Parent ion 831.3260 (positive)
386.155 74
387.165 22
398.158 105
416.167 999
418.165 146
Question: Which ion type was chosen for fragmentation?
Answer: [2M+H]+
Question: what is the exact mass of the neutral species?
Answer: 415.1599
Question: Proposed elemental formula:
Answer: C18H29N3O4S2
Question: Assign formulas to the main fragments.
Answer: 416.167 C18H30N3O4S2+
Question: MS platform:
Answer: Bruker timsTOF Pro 2
Question: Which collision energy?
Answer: 20 eV
Question: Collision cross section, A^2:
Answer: 282.6
